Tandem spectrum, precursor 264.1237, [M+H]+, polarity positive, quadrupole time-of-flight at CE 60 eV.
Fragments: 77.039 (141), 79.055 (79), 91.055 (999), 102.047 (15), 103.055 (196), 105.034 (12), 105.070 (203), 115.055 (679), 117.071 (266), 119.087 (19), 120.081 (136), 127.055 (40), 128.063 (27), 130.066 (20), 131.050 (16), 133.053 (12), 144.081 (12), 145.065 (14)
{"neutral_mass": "263.1158", "fragments": "117.071 C9H9+, 115.055 C9H7+, 91.055 C7H7+", "diagnostic_ions": "77.039 = phenyl", "formula": "C14H17NO4", "rdbe": "7", "smiles": "CC1(c2ccccc2)CC(=O)N(CC(O)CO)C1=O"}
